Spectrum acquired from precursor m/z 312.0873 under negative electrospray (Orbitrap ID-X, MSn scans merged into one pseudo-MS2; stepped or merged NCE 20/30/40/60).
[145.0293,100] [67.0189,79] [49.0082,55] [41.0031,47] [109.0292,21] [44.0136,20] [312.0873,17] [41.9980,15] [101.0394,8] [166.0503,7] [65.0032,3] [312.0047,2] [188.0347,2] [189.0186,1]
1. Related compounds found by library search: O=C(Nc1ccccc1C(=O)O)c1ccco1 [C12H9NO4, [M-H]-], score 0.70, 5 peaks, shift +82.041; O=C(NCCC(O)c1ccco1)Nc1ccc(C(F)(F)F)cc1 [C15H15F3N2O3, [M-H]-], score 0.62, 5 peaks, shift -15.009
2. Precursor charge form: [M-H]-
3. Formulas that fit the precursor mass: C17H15NO5 (-1.4 ppm), C10H12FN7O4 (+3.5 ppm), C10H21ClN3O4P (-4.0 ppm), C18H19NS2 (-4.2 ppm), C11H21Cl2N3O3 (-4.5 ppm); 25 CHNOPSFCl formulas within 5 ppm
4. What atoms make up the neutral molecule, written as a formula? C17H15NO5
5. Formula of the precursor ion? C17H14NO5-
6. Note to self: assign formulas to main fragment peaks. 145.0293 C9H5O2-, 109.0292 C6H5O2-, 67.0189 C4H3O-, 49.0082 C4H-, 41.0031 C2HO-
7. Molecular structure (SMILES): c1c(C(=O)NCCC(O)c2ccco2)oc2ccccc2c1=O
